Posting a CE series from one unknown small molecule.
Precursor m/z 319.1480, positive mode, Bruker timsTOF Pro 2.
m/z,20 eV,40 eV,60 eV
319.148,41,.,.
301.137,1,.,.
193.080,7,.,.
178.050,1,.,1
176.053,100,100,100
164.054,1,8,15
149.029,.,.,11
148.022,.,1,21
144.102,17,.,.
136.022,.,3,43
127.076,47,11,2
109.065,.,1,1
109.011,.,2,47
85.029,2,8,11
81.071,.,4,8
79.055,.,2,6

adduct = [M+H]+
fragments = 176.053 C10H10NS+, 164.054 C9H10NS+, 149.029 C8H7NS+, 148.022 C8H6NS+, 144.102 C7H14NO2+, 136.022 C7H6NS+, 127.076 C7H11O2+, 85.029 C4H5O2+
formula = C17H22N2O2S
smiles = CC(CNC(=O)CCC1CCCO1)c1nc2ccccc2s1
